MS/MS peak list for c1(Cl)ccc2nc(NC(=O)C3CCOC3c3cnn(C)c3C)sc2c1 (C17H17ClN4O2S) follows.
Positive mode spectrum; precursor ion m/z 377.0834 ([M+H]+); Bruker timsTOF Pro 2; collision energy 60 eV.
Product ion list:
strong (>30%): 210.9727 183.9624 182.9781 109.0763
medium (5-30%): 184.9706 176.0044 137.1075 147.0011 184.9941 97.0762
